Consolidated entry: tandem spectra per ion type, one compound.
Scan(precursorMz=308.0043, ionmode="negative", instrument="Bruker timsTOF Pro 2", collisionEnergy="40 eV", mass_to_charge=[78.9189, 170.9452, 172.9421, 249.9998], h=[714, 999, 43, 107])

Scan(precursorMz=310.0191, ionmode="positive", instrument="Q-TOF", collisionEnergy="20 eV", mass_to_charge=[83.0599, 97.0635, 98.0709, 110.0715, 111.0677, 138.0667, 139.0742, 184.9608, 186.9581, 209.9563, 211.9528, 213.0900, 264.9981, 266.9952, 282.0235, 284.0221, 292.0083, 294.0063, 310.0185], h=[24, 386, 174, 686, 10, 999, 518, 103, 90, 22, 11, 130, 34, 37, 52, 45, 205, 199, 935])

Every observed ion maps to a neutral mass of 309.0116 from 308.0043 as [M-H]-, 309.0118 from 310.0191 as [M+H]+.
formula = C12H12BrN3O2
fragments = from the [M+H]+ precursor, 292.0083 C12H11BrN3O+, 213.0900 C12H11N3O+, 138.0667 C6H8N3O+, 110.0715 C5H8N3+, 98.0709 C4H8N3+
smiles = Cc1cc(NC(=O)COc2ccc(Br)cc2)[nH]n1
